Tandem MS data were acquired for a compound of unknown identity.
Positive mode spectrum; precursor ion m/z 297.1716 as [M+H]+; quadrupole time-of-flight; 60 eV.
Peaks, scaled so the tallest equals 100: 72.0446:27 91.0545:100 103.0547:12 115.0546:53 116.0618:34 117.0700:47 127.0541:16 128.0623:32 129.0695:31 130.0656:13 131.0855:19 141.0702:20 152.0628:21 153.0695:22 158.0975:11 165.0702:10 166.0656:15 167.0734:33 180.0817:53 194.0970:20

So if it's [M+H]+, the molecule itself is 297.1716 - 1.0073 = 296.1643 Da.
Taking C17H20N4O from the 20 candidates at 10 ppm (+2.1 ppm error, RDBE 10).
Interpretation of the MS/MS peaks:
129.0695 C10H9+, loss of C7H12N4O
128.0623 C10H8+, loss of C7H13N4O
117.0700 C9H9+, loss of C8H12N4O
116.0618 C9H8+, loss of C8H13N4O
115.0546 C9H7+, loss of C8H14N4O
91.0545 C7H7+, loss of C10H14N4O; benzyl/tropylium
72.0446 C3H6NO+, loss of C14H15N3
Taken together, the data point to c1(N2CCc3ccccc3CC2)ccc(C(=O)N(C)C)nn1 (C17H20N4O).
